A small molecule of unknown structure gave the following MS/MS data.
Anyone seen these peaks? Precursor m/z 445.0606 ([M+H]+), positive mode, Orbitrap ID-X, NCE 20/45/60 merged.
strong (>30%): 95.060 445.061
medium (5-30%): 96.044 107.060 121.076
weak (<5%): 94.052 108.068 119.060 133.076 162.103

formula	C17H15F3N4O3S2
smiles	O=S(=O)(c1ccc(-c2cc(C(F)(F)F)on2)s1)N1CCN(c2ccccn2)CC1
name	1-(PYRIDIN-2-YL)-4-({5-[5-(TRIFLUOROMETHYL)-1,2-OXAZOL-3-YL]THIOPHEN-2-YL}SULFONYL)PIPERAZINE
